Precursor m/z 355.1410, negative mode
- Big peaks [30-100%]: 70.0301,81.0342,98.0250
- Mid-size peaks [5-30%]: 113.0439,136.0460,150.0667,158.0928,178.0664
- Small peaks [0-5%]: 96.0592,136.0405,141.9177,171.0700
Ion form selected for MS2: [M-H]-
neutral_monoisotopic_mass: 356.1485
Formulas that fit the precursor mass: C18H20N4O4 (-0.5 ppm), C14H24F3N2O3P (+1.7 ppm), C10H22ClF5N6 (-8.9 ppm), C15H24N4O4S (-10.0 ppm); 70 CHNOPSFCl formulas within 10 ppm
What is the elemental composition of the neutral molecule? C18H20N4O4
Identify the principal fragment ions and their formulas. 150.0667 C7H8N3O-, 98.0250 C4H4NO2-, 81.0342 C5H5O-, 70.0301 C3H4NO-
Assign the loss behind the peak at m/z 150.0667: C11H11NO3
rdbe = 11
Compound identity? 2-(3-{1-[(4-methylphenyl)methyl]-5-oxopyrrolidine-3-amido}-1H-pyrazol-1-yl)acetic acid
What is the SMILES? Cc1ccc(CN2CC(C(=O)Nc3ccn(CC(=O)O)n3)CC2=O)cc1
MS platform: Bruker timsTOF Pro 2
Energy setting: 60 eV
Collision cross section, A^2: 183.1
